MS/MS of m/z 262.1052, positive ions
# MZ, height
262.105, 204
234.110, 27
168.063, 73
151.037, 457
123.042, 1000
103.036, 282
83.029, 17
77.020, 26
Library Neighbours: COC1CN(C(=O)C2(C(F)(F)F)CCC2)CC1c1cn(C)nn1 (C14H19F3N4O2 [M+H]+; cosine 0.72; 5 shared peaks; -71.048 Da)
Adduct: [M+H-NH3]+
Candidate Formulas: C13H21F2O2P (-0.9 ppm), C12H17F3N2O2 (+0.9 ppm), C8H19N6O3P (-4.1 ppm), C9H18N4O6 (+6.6 ppm), C14H18N2O4 (-7.9 ppm); 20 CHNOPSFCl formulas within 10 ppm
Formula: C12H17F3N2O2
Precursor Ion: C12H15F3NO2+
Smiles: NC(=O)C1CCC(NC(=O)C2(C(F)(F)F)CCC2)C1
Instrument: Bruker timsTOF Pro 2
Collision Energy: 20 eV
Ccs: 150.5
